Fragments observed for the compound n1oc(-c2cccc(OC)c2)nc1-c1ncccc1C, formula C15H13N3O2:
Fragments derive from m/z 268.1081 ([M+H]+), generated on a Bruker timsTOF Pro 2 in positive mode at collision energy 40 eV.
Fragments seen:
m/z: 77.039; 79.055; 92.026; 107.050; 135.044
INTENSITY: 75; 7; 37; 100; 63
CCS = 162.3
